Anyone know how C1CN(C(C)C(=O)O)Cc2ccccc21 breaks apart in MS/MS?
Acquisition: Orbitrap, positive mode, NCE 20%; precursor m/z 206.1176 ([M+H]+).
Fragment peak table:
[74.0600, 3] "C3H8NO+"
[102.0550, 17] "C4H8NO2+"
[105.0335, 2]
[160.1122, 50] "C11H14N+"
[188.1070, 4] "C12H14NO+"
[206.1177, 100] "C12H16NO2+"
